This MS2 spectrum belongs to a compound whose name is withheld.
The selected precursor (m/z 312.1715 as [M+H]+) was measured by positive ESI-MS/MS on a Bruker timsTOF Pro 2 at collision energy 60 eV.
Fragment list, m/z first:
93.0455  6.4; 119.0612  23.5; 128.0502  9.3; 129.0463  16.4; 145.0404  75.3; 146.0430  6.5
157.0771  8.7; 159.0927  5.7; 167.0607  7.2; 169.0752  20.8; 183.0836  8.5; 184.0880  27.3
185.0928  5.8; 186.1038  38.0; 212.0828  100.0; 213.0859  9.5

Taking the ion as [M+H]+, the neutral mass is 312.1715 - 1.0073 = 311.1642 Da.
25 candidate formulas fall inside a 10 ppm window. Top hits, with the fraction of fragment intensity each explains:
C18H21N3O2 +2.7 ppm, 82%
C8H19F2N9O2 +4.0 ppm, 61%
C11H18FN9O +7.7 ppm, 77%
Looks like C18H21N3O2 is the answer: fragments fit, +2.7 ppm, RDBE 10.
Peak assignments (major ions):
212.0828 C12H10N3O+, loss of C6H12O
186.1038 C11H12N3+, loss of C7H10O2
184.0880 C11H10N3+, loss of C7H12O2
169.0752 C11H9N2+, loss of C7H13NO2
167.0607 C11H7N2+, loss of C7H15NO2
157.0771 C10H9N2+, loss of C8H13NO2
128.0502 C9H6N+, loss of C9H16N2O2
Here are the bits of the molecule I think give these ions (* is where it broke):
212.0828 *C(=O)Nc1ccc(-c2nccc(C)n2)cc1
186.1038 *Nc1ccc(-c2nccc(C)n2)cc1
184.0880 *Nc1ccc(-c2nccc(C)n2)cc1
169.0752 *c1ccc(-c2nccc(C)n2)cc1
These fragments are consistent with 2-(1-methoxycyclobutyl)-N-[4-(4-methylpyrimidin-2-yl)phenyl]acetamide, C18H21N3O2 (COC1(CC(=O)Nc2ccc(-c3nccc(C)n3)cc2)CCC1).
